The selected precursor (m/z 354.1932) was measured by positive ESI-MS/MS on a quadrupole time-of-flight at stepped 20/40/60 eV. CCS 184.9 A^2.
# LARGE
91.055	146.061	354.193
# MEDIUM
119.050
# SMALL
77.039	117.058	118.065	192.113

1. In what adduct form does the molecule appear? [M+H]+
2. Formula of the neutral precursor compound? C19H23N5O2
3. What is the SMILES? COc1ccc(CNCC2CCC(c3nc(C4CC4)n[nH]3)O2)cc1C#N
